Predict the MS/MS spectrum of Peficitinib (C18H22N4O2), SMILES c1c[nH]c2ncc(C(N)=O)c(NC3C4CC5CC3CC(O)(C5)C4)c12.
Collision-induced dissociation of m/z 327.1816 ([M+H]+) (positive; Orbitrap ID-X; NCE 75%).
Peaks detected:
intense (> 30 %): 160.0508 [C8H6N3O+]; 91.0543 [C7H7+]
moderate (5–30 %): 177.0775 [C8H9N4O+]; 79.0543 [C6H7+]; 93.0699 [C7H9+]; 95.0493 [C6H7O+]; 105.0700 [C8H9+]; 81.0699 [C6H9+]; 107.0857 [C8H11+]; 67.0543 [C5H7+]; 117.0449 [C7H5N2+]; 135.0555; 310.1557 [C18H20N3O2+]; 133.1014 [C10H13+]; 159.0668 [C8H7N4+]
faint (≤ 5 %): 109.1013 [C8H13+]; 132.0558 [C7H6N3+]; 109.0649 [C7H9O+]; 105.0448; 134.0715 [C7H8N3+]
